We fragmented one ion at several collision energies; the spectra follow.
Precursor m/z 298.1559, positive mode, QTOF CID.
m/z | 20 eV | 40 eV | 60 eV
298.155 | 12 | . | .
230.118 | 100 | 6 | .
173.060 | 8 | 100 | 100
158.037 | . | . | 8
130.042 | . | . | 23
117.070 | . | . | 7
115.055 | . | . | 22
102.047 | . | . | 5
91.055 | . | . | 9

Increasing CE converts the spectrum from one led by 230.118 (C14H16NO2+) to one led by 173.060 (C11H9O2+).
{"adduct": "[M+H]+", "fragments": "230.118 C14H16NO2+, 173.060 C11H9O2+, 115.055 C9H7+", "formula": "C17H19N3O2", "smiles": "CCc1ccc2occ(C(=O)NCCCn3ccnc3)c2c1", "name": "5-ethyl-N-[3-(1H-imidazol-1-yl)propyl]-1-benzofuran-3-carboxamide"}
